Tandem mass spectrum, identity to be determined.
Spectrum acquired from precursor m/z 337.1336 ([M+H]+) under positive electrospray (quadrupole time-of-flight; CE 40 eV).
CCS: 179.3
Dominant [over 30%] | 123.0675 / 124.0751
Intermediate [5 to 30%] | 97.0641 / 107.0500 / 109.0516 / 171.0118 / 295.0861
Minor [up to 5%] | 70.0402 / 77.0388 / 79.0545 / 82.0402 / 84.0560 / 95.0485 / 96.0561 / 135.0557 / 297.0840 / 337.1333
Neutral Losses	C3H6 (propene) to 295.0861
Formula	C15H20N4O3S
Smiles	Cc1cc(S(=O)(=O)N2CCCn3ncnc32)ccc1OC(C)C
